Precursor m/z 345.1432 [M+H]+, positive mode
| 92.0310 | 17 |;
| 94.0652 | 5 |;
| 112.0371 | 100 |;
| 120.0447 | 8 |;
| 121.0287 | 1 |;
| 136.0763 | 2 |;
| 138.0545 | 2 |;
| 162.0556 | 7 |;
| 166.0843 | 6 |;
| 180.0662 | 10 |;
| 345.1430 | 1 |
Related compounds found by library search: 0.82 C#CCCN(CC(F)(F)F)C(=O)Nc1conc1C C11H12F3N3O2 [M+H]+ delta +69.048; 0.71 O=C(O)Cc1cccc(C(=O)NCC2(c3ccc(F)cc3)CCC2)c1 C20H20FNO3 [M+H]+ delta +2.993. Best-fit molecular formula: C16H19F3N2O3. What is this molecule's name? 1-(2,2,2-trifluoroethyl)piperidin-4-yl 4-acetamidobenzoate. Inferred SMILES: CC(=O)Nc1ccc(C(=O)OC2CCN(CC(F)(F)F)CC2)cc1. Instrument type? Bruker timsTOF Pro 2. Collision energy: 40 eV. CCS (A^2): 187.2.
